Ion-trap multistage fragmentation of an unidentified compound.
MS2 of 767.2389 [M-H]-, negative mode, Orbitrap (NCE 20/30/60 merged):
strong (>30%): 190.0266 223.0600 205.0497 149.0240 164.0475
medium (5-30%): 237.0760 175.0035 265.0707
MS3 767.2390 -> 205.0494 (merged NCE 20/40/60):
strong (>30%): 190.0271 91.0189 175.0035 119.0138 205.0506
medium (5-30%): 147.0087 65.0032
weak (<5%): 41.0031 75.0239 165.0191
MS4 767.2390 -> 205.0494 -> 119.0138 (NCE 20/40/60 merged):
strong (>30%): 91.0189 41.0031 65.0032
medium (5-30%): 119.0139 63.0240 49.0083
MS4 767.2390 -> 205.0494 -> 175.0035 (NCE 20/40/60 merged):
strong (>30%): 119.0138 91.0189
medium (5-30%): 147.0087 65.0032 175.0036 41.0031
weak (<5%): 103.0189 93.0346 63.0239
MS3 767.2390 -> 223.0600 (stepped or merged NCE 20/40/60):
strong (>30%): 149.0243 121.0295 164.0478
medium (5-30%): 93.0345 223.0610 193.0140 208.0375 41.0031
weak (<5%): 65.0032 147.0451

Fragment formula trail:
C35H43O19- -(C24H34O15)-> C11H9O4- -(C4H6O2)-> C7H3O2-
C35H43O19- -(C24H34O15)-> C11H9O4- -(C2H6)-> C9H3O4-
C35H43O19- -(C24H32O14)-> C11H11O5-
{"formula": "C35H44O19", "smiles": "COc1cc(C=CC(=O)OCC2OC(OC3(CO)OC(CO)C(O)C3OC(=O)C=Cc3cc(OC)c(OC)c(OC)c3)C(O)C(O)C2O)cc(OC)c1O", "name": "Tenuifoliside C", "reported_from": "Polygala tenuifolia, Polygala sibirica, Polygala glomerata, Polygala amarella and 3 more"}
